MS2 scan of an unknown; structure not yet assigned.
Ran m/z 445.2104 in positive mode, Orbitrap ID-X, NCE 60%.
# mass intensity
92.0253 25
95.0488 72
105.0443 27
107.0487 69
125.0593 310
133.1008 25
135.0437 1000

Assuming [M+H]+, what neutral mass results? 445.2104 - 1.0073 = 444.2031 Da.
My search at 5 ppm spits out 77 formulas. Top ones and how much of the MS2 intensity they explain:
C20H25FN8O3 -0.5 ppm, 100%
C21H33ClN2O6 +0.9 ppm, 100%
C23H24N8O2 +2.0 ppm, 100%
C27H28N2O4 -4.0 ppm, 100%
The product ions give C27H28N2O4 and C23H24N8O2 the same support; formula: C27H28N2O4 (-4.0 ppm, RDBE 15).
Going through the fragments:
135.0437 C8H7O2+, loss of C19H22N2O2; methylenedioxybenzyl or methoxybenzoyl
125.0593 C7H9O2+, loss of C20H20N2O2
107.0487 C7H7O+, loss of C20H22N2O3
95.0488 C6H7O+, loss of C21H22N2O3
Which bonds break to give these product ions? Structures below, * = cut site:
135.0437 *C(=O)c1cccc(OC)c1
125.0593 *Oc1ccc(*)cc1OC
107.0487 *c1cccc(OC)c1
95.0488 *Oc1cccc(*)c1
Hence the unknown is CCOc1ccc(C(CNC(=O)c2cccc(OC)c2)c2c[nH]c3ccccc23)cc1OC, corresponding to C27H28N2O4.
